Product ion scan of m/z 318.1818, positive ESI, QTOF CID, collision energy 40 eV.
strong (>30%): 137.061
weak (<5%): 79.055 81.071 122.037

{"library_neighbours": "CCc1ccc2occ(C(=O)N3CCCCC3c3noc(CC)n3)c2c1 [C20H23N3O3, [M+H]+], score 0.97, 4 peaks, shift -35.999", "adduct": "[M+H]+", "candidate_formulas": "C17H23N3O3 (+1.8 ppm), C14H27N3O3S (-8.8 ppm), C12H21F2N7O (-9.6 ppm); 22 CHNOPSFCl formulas within 10 ppm", "formula": "C17H23N3O3", "fragments": "137.061 C8H9O2+", "groups": "amide; furan", "smiles": "CCc1cc(C)c(C(=O)NC(C)c2nc(C3CCCC3)no2)o1", "name": "N-[1-(3-cyclopentyl-1,2,4-oxadiazol-5-yl)ethyl]-5-ethyl-3-methylfuran-2-carboxamide"}
